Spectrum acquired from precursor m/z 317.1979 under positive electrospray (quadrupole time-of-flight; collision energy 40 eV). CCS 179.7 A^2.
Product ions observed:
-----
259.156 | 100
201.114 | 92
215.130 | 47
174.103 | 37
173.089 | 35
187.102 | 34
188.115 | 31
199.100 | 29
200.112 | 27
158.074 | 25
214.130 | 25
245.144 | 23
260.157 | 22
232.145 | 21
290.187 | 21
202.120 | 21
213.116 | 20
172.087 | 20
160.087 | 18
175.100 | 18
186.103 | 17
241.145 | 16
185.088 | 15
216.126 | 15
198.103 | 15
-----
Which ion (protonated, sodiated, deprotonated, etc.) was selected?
[M+H]+
Neutral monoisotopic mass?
316.1899
Precursor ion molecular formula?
C17H25N4O2+
Which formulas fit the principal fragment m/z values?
259.156 C14H19N4O+, 215.130 C12H15N4+, 201.114 C11H13N4+, 174.103 C10H12N3+, 158.074 C9H8N3+
Interpret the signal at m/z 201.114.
C11H13N4+
Interpret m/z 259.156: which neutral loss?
C3H6O
Elemental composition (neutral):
C17H24N4O2
Count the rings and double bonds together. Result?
8
Functional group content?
nitrile, pyridine, morpholine
Canonical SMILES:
Cc1cc(N2CCOC(C)C2)nc(N2CCOC(C)C2)c1C#N
Molecule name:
4-methyl-2,6-bis(2-methylmorpholin-4-yl)pyridine-3-carbonitrile
